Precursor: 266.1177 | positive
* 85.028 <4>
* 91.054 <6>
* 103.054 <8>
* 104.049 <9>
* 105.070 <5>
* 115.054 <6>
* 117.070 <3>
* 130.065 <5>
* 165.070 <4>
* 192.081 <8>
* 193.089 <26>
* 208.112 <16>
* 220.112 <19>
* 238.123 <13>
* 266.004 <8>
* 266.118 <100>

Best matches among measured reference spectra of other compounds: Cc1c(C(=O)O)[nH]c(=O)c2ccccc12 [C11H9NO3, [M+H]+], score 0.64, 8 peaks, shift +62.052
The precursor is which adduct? [M+H]+
Monoisotopic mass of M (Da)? 265.1103
Possible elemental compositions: C17H15NO2 (+0.5 ppm), C10H15N7S (-2.0 ppm), C12H18F3NS (-2.9 ppm), C11H21Cl2N3 (-3.1 ppm); 11 CHNOPSFCl formulas within 5 ppm
So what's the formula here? C17H15NO2
Exercise: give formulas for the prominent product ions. 238.123 C16H16NO+, 220.112 C16H14N+, 208.112 C15H14N+, 193.089 C14H11N+, 192.081 C14H10N+, 130.065 C9H8N+, 115.054 C9H7+, 104.049 C7H6N+
RDBE: 11
Annotation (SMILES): c1cccc(C(=NC2COC(=O)C2)c2ccccc2)c1
Instrument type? Orbitrap ID-X
Energy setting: stepped or merged NCE 20/45/60
